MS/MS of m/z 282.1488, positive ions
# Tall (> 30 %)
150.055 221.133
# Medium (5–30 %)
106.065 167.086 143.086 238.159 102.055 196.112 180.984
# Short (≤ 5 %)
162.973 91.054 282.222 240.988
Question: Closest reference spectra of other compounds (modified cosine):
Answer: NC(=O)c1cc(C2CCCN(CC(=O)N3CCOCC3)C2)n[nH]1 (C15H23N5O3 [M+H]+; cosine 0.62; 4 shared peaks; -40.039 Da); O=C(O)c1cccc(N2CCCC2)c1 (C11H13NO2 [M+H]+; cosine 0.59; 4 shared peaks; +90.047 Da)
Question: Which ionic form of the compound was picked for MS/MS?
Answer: [M+H]+
Question: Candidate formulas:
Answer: C18H19NO2 (-0.2 ppm), C12H25Cl2N3 (-3.7 ppm), C15H20FNO3 (-4.3 ppm), C13H19F4NO (+4.4 ppm); 11 CHNOPSFCl formulas within 5 ppm
Question: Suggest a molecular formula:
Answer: C18H19NO2
Question: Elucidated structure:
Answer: CC(C)C1NC(=O)OC1(c1ccccc1)c1ccccc1
Question: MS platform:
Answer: Orbitrap ID-X
Question: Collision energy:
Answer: NCE 15%
